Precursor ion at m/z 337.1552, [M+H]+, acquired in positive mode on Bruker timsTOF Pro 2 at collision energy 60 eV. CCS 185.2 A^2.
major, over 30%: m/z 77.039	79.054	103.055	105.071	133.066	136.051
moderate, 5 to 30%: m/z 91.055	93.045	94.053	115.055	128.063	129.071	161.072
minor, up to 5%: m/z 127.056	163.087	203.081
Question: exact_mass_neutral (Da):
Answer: 336.1474
Question: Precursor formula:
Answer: C20H21N2O3+
Question: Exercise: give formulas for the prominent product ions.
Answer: 133.066 C9H9O+; 105.071 C8H9+; 103.055 C8H7+; 79.054 C6H7+; 77.039 C6H5+
Question: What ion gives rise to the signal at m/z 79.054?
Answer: C6H7+
Question: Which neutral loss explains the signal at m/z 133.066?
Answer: C11H12N2O2
Question: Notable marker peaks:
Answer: 91.055 = benzyl/tropylium; 77.039 = phenyl
Question: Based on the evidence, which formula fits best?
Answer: C20H20N2O3
Question: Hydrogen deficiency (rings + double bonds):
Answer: 12
Question: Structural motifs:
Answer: amide, lactam, benzene ring
Question: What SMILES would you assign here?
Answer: O=C(CC1OCCc2ccccc21)Nc1ccc2c(c1)CCC(=O)N2
